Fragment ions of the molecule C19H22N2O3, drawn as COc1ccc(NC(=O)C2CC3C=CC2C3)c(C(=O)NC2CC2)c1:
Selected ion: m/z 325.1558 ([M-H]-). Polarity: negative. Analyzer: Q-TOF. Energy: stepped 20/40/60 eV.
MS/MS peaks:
mz & INTENSITY & label \\
134.025 & 20 &  \\
160.040 & 13 & C9H6NO2- \\
161.048 & 25 & C9H7NO2- \\
186.043 & 8 & C10H6N2O2- \\
201.067 & 10 & C11H9N2O2- \\
217.066 & 9 &  \\
226.076 & 12 & C13H10N2O2- \\
244.086 & 31 & C13H12N2O3- \\
259.110 & 100 & C14H15N2O3- \\
325.157 & 74 & C19H21N2O3- \\
Ion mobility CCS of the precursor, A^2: 183.7
